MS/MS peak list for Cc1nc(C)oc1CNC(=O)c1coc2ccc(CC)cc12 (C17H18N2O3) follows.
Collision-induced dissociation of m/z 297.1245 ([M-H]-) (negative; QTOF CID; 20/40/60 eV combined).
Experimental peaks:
peak_list <- data.frame(mass_to_charge = c(145.066, 130.043, 297.125, 255.114, 214.087, 188.072),
  intensity = c(100, 61, 40, 17, 5, 3))
CCS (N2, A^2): 177.4
